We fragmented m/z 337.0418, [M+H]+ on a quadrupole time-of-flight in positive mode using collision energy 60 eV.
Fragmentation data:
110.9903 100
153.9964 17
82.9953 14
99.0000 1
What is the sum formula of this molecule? C15H13ClN2O3S. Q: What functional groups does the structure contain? amide; benzene ring; thiophene; aryl chloride. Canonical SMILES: CC1CN(C(=O)c2ccc(C(N)=O)s2)c2cccc(Cl)c2O1.
